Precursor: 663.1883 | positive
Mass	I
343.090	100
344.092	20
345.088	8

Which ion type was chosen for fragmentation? [2M+Na]+. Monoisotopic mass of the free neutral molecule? 320.0995. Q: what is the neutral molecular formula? C16H17FN2O2S. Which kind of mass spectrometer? Bruker timsTOF Pro 2. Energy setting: 40 eV. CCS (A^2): 246.0.
